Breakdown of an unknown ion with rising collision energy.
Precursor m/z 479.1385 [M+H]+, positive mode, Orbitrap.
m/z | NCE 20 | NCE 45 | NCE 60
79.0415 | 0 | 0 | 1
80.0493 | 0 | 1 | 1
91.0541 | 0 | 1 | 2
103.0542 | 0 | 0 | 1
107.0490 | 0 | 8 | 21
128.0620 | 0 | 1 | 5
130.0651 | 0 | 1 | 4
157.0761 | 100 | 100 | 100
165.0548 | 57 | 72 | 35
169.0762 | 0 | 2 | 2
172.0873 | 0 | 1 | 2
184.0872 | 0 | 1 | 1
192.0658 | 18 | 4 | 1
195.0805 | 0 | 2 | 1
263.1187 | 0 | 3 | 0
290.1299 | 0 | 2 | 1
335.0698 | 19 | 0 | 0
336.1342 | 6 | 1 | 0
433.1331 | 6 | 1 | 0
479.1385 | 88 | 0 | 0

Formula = C24H22N4O5S
Smiles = O=C(O)COc1cccc(CN(Cc2ccc(-n3cccn3)cc2)S(=O)(=O)c2cccnc2)c1
Name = Taprenepag
